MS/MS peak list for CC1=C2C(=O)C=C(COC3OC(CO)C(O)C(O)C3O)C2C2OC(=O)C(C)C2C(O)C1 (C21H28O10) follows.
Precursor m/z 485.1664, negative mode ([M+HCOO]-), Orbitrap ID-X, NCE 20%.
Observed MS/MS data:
44.9980 21 CHO2-
59.0137 10 C2H3O2-
71.0137 7 C3H3O2-
89.0243 19 C3H5O3-
101.0243 7 C4H5O3-
113.0245 7 C5H5O3-
119.0349 12 C4H7O4-
161.0453 7 C6H9O5-
179.0558 26 C6H11O6-
197.0966 16 C14H13O-
215.1070 100 C14H15O2-
257.1171 6 C16H17O3-
259.0961 25 C15H15O4-
421.1476 23 C21H25O9-
439.1582 62 C21H27O10-
485.1639 9
